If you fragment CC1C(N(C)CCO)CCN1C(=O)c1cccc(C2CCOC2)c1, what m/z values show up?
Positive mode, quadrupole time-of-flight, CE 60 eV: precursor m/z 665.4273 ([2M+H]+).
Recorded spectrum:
m/z (Th) | abundance | ion
---: | ---: | ---:
142.125 | 17 | 
158.069 | 30 | 
175.077 | 100 | C11H11O2+
305.186 | 12 | C17H25N2O3+
333.219 | 52 | C19H29N2O3+
Ion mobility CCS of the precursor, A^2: 263.6
